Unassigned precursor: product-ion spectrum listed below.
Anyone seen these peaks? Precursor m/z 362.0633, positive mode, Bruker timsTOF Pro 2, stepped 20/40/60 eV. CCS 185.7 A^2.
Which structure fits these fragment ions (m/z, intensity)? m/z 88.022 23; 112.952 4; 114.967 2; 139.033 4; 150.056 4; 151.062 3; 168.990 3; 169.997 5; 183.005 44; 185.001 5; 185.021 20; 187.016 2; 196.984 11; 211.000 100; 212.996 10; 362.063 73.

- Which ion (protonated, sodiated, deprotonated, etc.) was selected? [M+H]+
- From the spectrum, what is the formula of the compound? C16H15N3O3S2
- Identify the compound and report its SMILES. CN(C)c1nc2sc(C(=O)Nc3ccc4c(c3)OCCO4)cc2s1
- Compound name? N-(2,3-dihydro-1,4-benzodioxin-6-yl)-2-(dimethylamino)thieno[2,3-d][1,3]thiazole-5-carboxamide
